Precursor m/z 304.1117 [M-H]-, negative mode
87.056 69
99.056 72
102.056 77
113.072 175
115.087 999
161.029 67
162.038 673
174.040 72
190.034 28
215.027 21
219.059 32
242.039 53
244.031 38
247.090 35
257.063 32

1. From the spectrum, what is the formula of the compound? C15H19N3O2S
2. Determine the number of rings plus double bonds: 8
3. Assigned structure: CCN(CC(=O)NC)C(=O)c1c[nH]cc1-c1ccc(C)s1
4. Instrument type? Bruker timsTOF Pro 2
5. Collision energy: 40 eV
6. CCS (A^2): 183.7
